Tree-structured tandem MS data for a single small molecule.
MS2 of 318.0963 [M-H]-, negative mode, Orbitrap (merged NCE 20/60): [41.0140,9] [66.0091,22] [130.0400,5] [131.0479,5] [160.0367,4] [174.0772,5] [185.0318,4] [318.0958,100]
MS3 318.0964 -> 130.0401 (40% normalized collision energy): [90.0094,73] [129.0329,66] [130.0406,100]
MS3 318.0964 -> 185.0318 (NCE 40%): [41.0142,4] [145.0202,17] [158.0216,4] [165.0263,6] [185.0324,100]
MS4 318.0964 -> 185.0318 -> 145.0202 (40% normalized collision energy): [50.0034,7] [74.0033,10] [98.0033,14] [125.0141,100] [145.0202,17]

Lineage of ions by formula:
C15H11F3N5- -(C8H7F3N2)-> C7H4N3-
Q: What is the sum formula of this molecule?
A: C15H12F3N5
Q: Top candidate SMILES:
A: FC(F)(F)c1cccc(Nc2c3c(nc4ncnn24)CCC3)c1
